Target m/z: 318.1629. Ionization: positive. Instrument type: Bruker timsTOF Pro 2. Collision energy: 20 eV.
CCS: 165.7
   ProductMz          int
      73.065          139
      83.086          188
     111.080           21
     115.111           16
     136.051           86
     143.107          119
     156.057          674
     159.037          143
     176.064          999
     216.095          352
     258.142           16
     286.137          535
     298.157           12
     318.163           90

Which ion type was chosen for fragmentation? [M+H]+
Neutral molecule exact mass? 317.1551
Precursor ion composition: C14H22F2N3O3+
Major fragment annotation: 286.137 C13H18F2N3O2+; 216.095 C9H12F2N3O+; 176.064 C6H8F2N3O+; 159.037 C6H5F2N2O+; 143.107 C8H15O2+; 83.086 C6H11+; 73.065 C4H9O+
Composition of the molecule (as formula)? C14H21F2N3O3
What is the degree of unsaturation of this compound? 5
Q: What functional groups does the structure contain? ester; amide; methoxy; pyrazole
Predicted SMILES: COC(=O)C(C)(C)C(C)(C)NC(=O)c1cnn(C)c1C(F)F
